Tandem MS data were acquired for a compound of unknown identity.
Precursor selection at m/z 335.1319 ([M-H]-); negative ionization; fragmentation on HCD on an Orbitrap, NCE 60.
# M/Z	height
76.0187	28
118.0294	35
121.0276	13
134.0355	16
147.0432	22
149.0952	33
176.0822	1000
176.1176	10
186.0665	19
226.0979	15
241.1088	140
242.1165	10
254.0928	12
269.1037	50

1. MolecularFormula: C16H18F2N4O2
2. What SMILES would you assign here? O=C(Nc1cc(C2CCCC2)[nH]n1)c1ccc(OCC(F)F)nc1
